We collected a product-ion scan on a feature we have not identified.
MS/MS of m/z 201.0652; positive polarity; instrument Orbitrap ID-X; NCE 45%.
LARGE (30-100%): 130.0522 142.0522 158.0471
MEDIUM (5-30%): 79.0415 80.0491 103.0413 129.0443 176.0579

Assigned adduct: [M+H-H2O]+. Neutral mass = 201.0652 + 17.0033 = 218.0685 Da.
With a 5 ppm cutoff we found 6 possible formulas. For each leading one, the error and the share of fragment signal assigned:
C8H14ClF3O -0.2 ppm, 0%
C6H11ClN6O +0.9 ppm, 7%
C11H10N2O3 -3.0 ppm, 100%
The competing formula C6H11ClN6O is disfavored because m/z 130.0522, explained by C11H10N2O3 as C8H6N2+, is not a subformula ion of it.
On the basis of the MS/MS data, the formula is C11H10N2O3 (-3.0 ppm; 8 rings and double bonds).
Going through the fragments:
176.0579 C9H8N2O2+, loss of C2H
158.0471 C9H6N2O+, loss of C2H3O
142.0522 C9H6N2+, loss of C2H3O2
130.0522 C8H6N2+, loss of C3H3O2
129.0443 C8H5N2+, loss of C3H4O2
Structural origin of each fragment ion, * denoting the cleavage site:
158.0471 *Oc1cccc(-n2ccc(*)n2)c1
142.0522 *c1cccc(-n2ccc(*)n2)c1
Correct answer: COc1cccc(-n2ccc(C(=O)O)n2)c1 with formula C11H10N2O3
